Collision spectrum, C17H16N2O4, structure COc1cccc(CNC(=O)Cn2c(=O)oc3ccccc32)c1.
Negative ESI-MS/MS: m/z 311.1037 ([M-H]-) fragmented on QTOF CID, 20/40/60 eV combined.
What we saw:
120.0458 = 1.00 (C7H6NO-) / 148.0404 = 0.72 (C8H6NO2-) / 311.1046 = 0.40 (C17H15N2O4-) / 118.0304 = 0.25 (C7H4NO-) / 134.0248 = 0.13 (C7H4NO2-) / 93.0350 = 0.13 (C6H5O-) / 146.0474 = 0.07 / 104.0507 = 0.02 (C7H6N-) / 134.0304 = 0.02
